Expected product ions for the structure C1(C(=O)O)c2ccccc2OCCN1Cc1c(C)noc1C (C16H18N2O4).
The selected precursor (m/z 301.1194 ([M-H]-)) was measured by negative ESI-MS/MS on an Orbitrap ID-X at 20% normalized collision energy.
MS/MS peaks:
257.1288 3 (C15H17N2O2-)
146.0605 27 (C9H8NO-)
110.0606 9 (C6H8NO-)
69.0340 100
